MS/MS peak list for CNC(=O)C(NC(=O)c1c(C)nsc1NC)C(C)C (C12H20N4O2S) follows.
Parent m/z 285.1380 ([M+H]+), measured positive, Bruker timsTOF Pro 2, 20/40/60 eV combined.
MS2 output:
82.0290 = 2
86.0062 = 4
114.0013 = 6
128.0171 = 3 [C5H6NOS+]
155.0279 = 69 [C6H7N2OS+]
226.1023 = 100 [C10H16N3OS+]
254.0964 = 10 [C11H16N3O2S+]
285.1389 = 9 [C12H21N4O2S+]
